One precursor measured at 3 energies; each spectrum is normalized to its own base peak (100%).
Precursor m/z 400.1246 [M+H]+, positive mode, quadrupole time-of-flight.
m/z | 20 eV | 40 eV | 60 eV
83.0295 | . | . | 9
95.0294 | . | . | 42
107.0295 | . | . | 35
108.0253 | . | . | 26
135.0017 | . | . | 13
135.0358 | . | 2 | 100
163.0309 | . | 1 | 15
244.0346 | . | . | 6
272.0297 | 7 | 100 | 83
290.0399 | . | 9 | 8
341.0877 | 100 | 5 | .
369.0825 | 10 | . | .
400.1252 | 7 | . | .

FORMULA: C19H18FN5O2S
SMILES: CNC(=O)C1CCCN1C(=O)c1nc(-c2cccs2)n(-c2cccc(F)c2)n1
